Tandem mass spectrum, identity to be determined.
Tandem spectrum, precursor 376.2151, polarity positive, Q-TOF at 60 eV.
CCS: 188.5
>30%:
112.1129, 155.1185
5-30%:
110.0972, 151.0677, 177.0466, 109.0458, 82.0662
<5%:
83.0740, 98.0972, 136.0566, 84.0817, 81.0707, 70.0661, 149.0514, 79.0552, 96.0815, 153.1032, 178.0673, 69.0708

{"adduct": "[M+H]+", "formula": "C19H26FN5O2", "groups": "tertiary amine, urea, benzene ring, piperidine, aryl fluoride", "smiles": "Cc1cc(-c2noc(C(C)NC(=O)NCC3CCN(C)CC3)n2)ccc1F"}
